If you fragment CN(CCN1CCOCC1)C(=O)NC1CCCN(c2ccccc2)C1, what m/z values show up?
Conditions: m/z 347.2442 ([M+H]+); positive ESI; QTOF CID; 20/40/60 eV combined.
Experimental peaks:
m/z | Abundance
----- | -----
77.0392 | 0.034
104.0499 | 0.114
106.0655 | 0.026
114.0918 | 0.128
118.0653 | 0.045
130.0655 | 0.036
132.0811 | 0.220
145.1340 | 0.205
158.0970 | 0.106
160.1125 | 1.000
203.1182 | 0.917
260.1762 | 0.073
347.2447 | 0.231
